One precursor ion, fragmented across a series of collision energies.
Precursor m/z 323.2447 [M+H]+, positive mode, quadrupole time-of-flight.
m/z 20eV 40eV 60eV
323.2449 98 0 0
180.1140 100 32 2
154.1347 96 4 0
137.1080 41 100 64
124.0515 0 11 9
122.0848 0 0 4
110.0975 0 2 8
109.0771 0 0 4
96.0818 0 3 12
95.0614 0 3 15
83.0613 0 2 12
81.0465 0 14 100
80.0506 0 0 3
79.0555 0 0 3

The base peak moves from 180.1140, C9H14N3O+, at the lowest energy to 81.0465, C4H5N2+, at the highest.
Question: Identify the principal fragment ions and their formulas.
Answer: 180.1140 C9H14N3O+; 154.1347 C8H16N3+; 137.1080 C8H13N2+; 124.0515 C5H6N3O+; 96.0818 C6H10N+; 95.0614 C5H7N2+; 83.0613 C4H7N2+; 81.0465 C4H5N2+
Question: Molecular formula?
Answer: C17H30N4O2
Question: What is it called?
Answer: 3-{[1-(2-methylpropyl)-1H-imidazol-2-yl]methyl}-1-(2,2,5,5-tetramethyloxolan-3-yl)urea
Question: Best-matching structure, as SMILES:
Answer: N(C(=O)NCc1nccn1CC(C)C)C1CC(C)(C)OC1(C)C
